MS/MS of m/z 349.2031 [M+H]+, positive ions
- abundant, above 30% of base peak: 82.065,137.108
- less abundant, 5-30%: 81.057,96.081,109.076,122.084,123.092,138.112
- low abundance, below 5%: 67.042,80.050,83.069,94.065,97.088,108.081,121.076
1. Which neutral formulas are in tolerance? C21H24N4O (+2.3 ppm), C17H32O5S (-3.5 ppm), C13H28N6O3S (+4.2 ppm); 33 CHNOPSFCl formulas within 10 ppm
2. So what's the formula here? C21H24N4O
3. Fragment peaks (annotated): 137.108 C8H13N2+, 123.092 C7H11N2+, 82.065 C5H8N+
4. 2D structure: Cc1nn(C)c(C)c1C(C)C(=O)N1CC=C(c2ccc(C#N)cc2)CC1
5. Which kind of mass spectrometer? Bruker timsTOF Pro 2
6. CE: 60 eV
7. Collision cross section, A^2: 199.9
